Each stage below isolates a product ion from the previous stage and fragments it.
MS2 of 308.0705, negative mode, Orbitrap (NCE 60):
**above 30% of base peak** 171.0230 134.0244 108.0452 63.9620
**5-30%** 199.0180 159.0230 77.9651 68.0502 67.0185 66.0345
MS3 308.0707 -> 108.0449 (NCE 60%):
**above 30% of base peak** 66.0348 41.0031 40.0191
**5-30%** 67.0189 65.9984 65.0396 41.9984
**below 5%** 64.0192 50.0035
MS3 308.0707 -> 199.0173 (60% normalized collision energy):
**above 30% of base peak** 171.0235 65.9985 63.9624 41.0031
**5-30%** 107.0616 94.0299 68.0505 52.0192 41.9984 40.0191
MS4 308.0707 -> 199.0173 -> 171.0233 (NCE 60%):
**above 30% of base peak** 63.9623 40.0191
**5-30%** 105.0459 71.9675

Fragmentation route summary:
C13H14N3O4S- -(C7H8N2O3S)-> C6H6NO-
C13H14N3O4S- -(C6H7NO)-> C7H7N2O3S- -(CO)-> C6H7N2O2S-
- Precursor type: [M-H]-
- Which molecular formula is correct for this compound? C13H15N3O4S
- 2D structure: c1cc(O)cc(NC(=O)CC2=C(C)NS(=O)(=O)N=C2C)c1
